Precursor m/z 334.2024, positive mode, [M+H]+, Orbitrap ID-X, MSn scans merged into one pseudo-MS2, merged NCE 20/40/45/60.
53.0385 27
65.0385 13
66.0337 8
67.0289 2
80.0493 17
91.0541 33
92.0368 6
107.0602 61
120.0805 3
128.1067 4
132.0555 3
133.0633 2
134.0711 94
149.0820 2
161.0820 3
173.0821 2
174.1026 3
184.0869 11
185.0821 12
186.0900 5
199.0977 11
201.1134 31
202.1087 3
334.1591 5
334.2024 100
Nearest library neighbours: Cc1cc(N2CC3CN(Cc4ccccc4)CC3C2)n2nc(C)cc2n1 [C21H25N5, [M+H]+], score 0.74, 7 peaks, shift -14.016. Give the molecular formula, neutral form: C20H23N5. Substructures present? tertiary amine, benzene ring, pyrrolidine, pyrimidine. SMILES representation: Cc1cc2ncnc(N3CC4CN(Cc5ccccc5)CC4C3)c2[nH]1. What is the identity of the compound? 2-benzyl-5-{6-methyl-5H-pyrrolo[3,2-d]pyrimidin-4-yl}-octahydropyrrolo[3,4-c]pyrrole.
